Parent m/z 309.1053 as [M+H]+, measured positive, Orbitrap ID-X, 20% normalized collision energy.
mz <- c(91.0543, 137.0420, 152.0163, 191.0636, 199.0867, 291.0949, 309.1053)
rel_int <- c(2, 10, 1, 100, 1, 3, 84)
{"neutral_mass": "308.0983", "candidate_formulas": "C16H18FO3P (+0.9 ppm), C18H16N2OS (-1.0 ppm), C12H15F3N2O4 (-1.2 ppm), C12H21ClF4S (-2.7 ppm), C11H13FN8S (+4.0 ppm); 26 CHNOPSFCl formulas within 5 ppm", "formula": "C18H16N2OS", "precursor_ion": "C18H17N2OS+", "groups": "amide, benzene ring, thiazole", "smiles": "O=C(Cc1ccccc1)Nc1ncc(Cc2ccccc2)s1"}
